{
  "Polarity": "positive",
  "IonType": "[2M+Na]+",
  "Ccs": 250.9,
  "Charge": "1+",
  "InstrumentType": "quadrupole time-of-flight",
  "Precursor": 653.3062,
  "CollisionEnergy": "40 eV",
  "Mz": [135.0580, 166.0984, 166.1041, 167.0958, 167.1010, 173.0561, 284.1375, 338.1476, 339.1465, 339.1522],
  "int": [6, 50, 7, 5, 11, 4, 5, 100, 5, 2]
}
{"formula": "C17H21N3O3", "fragments": "338.1476 C17H21N3NaO3+; 284.1375 C14H19N3NaO2+; 166.0984 C8H12N3O+", "groups": "amide, methoxy, benzene ring, morpholine, pyrazole", "smiles": "COCc1c(C(=O)N2CCOCC2C)cnn1-c1ccccc1"}
